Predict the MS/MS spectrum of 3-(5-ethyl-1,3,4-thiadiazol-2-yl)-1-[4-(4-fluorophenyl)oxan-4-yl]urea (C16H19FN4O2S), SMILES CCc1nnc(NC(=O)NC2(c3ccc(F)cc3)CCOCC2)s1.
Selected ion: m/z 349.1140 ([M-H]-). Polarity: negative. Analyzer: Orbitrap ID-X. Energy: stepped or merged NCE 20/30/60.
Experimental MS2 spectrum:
41.014 5
57.975 17
72.986 21
128.028 100
349.114 10
